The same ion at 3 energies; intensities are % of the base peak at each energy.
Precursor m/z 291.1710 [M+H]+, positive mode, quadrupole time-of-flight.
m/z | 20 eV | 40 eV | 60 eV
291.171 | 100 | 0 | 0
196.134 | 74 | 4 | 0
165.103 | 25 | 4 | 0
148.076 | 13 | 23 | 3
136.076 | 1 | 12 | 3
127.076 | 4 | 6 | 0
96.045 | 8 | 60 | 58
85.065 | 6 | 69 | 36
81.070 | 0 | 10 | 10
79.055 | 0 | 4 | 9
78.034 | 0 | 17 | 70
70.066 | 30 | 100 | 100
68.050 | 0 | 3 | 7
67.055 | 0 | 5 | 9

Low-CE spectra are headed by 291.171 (C16H23N2O3+); high-CE spectra are headed by 70.066 (C4H8N+).
Key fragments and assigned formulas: 196.134 C11H18NO2+, 165.103 C9H13N2O+, 148.076 C9H10NO+, 136.076 C8H10NO+, 96.045 C5H6NO+, 85.065 C5H9O+, 81.070 C6H9+, 78.034 C5H4N+. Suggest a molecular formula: C16H22N2O3. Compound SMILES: O=C(CC1CCCCO1)N1CCC(Oc2ccccn2)C1.
